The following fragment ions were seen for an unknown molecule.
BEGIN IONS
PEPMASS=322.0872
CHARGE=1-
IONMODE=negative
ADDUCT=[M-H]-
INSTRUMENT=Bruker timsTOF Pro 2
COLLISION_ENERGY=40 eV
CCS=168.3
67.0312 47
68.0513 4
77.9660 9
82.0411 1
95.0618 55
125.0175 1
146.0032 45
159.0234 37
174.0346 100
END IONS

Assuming [M-H]-, what neutral mass results? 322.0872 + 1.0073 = 323.0945 Da.
Accurate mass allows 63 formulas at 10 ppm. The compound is C14H17N3O4S (+1.5 ppm, 8 rings plus double bonds).
Major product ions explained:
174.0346 C5H8N3O2S-, loss of C9H8O2
159.0234 C5H7N2O2S-, loss of C9H9NO2
146.0032 C3H4N3O2S-, loss of C11H12O2
95.0618 C5H7N2-, loss of C9H9NO4S
67.0312 C3H3N2-, loss of C11H13NO4S
Rough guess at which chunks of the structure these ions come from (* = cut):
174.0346 *NS(=O)(=O)c1ccnn1CC
159.0234 *S(=O)(=O)c1ccnn1CC
146.0032 *NS(=O)(=O)c1ccnn1*
95.0618 *c1ccnn1CC
Answer: C14H17N3O4S, CCn1nccc1S(=O)(=O)NC(Cc1ccccc1)C(=O)O
Positional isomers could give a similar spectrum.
